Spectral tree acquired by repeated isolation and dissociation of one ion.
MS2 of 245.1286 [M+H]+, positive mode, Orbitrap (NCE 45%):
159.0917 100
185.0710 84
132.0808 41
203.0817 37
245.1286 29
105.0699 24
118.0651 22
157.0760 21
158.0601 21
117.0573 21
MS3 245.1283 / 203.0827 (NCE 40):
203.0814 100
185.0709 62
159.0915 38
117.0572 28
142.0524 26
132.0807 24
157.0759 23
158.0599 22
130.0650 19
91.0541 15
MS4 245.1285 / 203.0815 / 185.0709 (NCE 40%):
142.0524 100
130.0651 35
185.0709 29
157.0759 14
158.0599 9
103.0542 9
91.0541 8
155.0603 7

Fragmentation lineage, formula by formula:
C14H17N2O2+, minus C3H6 gives C11H11N2O2+, minus H2O gives C11H9N2O+
Formula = C14H16N2O2
Smiles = Cc1ccc(-n2ncc(C(=O)O)c2C(C)C)cc1
Name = 1-(4-methylphenyl)-5-(propan-2-yl)-1H-pyrazole-4-carboxylic acid
